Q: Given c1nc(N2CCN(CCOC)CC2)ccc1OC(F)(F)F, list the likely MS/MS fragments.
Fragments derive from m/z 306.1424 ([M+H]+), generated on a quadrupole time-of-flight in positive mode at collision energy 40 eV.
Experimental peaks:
70.065 72 C4H8N+
102.092 94 C5H12NO+
136.063 26 C7H8N2O+
162.016 122 C6H3F3NO+
178.047 37
179.044 25 C6H6F3N2O+
203.043 53 C8H6F3N2O+
205.059 999 C8H8F3N2O+
216.051 24 C9H7F3N2O+
230.053 21 C9H7F3N3O+
231.074 284 C10H10F3N2O+
233.088 35
245.077 32
Ion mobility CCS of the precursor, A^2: 167.6
